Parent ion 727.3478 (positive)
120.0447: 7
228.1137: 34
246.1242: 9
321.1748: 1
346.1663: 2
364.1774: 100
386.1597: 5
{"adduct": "[2M+H]+", "formula": "C20H21N5O2", "name": "N-(4-carbamoylphenyl)-5-methyl-1-[2-(propan-2-yl)phenyl]-1H-1,2,4-triazole-3-carboxamide", "smiles": "Cc1nc(C(=O)Nc2ccc(C(N)=O)cc2)nn1-c1ccccc1C(C)C", "instrument": "Bruker timsTOF Pro 2", "collision_energy": "stepped 20/40/60 eV", "ccs": "276.0"}
